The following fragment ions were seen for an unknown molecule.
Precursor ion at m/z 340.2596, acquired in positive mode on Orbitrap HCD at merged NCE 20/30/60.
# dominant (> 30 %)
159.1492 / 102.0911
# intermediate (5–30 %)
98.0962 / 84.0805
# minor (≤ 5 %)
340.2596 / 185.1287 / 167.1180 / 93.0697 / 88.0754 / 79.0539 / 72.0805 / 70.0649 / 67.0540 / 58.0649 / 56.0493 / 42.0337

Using [M+H]+, the arithmetic 340.2596 - 1.0073 gives 339.2523 Da for M.
Tolerance 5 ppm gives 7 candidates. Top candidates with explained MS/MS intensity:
C18H33N3O3 +0.4 ppm, 100%
C11H33N9OS -1.6 ppm, 97%
C12H34N7O2P +3.4 ppm, 96%
Fragment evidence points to C18H33N3O3; deviation +0.4 ppm, 4 rings plus double bonds.
How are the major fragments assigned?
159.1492 C8H19N2O+, loss of C10H15NO2
102.0911 C5H12NO+, loss of C13H22N2O2
98.0962 C6H12N+, loss of C12H22N2O3
84.0805 C5H10N+, loss of C13H24N2O3
58.0649 C3H8N+, loss of C15H26N2O3
Matched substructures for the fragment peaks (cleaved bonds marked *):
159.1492 *N1CC(C)N(CCO)C(C)C1
Match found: C18H33N3O3 / CC1CN(C(=O)NCC2CCOC3(CCC3)C2)CC(C)N1CCO
